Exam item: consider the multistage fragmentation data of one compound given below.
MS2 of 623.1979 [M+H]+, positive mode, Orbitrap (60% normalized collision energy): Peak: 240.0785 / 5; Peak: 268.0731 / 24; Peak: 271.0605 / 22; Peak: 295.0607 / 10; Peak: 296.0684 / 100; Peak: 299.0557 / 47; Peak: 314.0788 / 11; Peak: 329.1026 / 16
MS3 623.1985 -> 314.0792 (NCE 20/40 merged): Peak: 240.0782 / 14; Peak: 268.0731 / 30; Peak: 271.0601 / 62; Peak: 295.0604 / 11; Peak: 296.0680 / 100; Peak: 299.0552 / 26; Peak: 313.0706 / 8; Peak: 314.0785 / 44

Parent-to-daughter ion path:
C29H35O15+ -(C12H21O9)-> C17H14O6+
1. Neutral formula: C29H34O15
2. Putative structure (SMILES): COc1ccc(-c2coc3c(OC)c(OC)cc(OC4OC(CO)C(O)C(O)C4OC4OCC(O)C(O)C4O)c3c2=O)cc1
